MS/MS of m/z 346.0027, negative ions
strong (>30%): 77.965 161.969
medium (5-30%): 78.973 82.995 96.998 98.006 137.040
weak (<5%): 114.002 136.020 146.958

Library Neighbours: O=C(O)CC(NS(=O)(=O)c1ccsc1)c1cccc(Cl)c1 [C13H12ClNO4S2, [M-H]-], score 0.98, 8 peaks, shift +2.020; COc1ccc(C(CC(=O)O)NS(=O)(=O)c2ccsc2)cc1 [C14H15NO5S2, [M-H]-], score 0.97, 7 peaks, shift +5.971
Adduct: [M-H]-
Formula: C13H11F2NO4S2
Smiles: N(C(CC(=O)O)c1ccc(F)cc1F)S(=O)(=O)c1ccsc1
Instrument: Bruker timsTOF Pro 2
Collision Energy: 60 eV
Ccs: 178.7
